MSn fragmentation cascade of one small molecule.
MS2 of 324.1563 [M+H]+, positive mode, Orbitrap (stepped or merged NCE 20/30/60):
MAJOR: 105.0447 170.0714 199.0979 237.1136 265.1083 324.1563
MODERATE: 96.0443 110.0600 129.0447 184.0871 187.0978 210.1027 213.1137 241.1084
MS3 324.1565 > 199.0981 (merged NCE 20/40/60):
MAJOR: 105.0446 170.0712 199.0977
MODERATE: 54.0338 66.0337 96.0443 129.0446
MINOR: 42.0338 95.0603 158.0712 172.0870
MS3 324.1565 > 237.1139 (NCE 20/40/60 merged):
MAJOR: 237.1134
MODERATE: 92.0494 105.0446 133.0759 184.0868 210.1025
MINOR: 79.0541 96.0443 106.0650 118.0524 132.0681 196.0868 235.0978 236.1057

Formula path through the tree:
C16H18N7O+ -(C5H7N3O)-> C11H11N4+
Question: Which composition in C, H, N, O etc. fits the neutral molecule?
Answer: C16H17N7O
Question: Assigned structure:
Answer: Cc1cc(N2CC(O)(c3cnnn3C)C2)nc(-c2ccccn2)n1
